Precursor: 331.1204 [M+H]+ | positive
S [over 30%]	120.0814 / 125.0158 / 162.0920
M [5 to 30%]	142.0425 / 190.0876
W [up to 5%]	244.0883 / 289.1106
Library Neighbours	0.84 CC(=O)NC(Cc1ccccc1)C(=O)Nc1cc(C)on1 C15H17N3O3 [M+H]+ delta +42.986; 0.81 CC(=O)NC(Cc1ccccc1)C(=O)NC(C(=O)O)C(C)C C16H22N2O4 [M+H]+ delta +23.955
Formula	C18H19ClN2O2
Fragments	289.1106 C16H18ClN2O+, 190.0876 C11H12NO2+, 162.0920 C10H12NO+, 142.0425 C7H9ClN+, 125.0158 C7H6Cl+, 120.0814 C8H10N+
Diagnostic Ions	125.0158 = chlorobenzyl; 120.0814 = phenylalanine immonium
Name	(2S)-N-[(4-chlorophenyl)methyl]-2-acetamido-3-phenylpropanamide
Smiles	CC(=O)NC(Cc1ccccc1)C(=O)NCc1ccc(Cl)cc1
Instrument	Bruker timsTOF Pro 2
Collision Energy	20 eV
Ccs	251.5
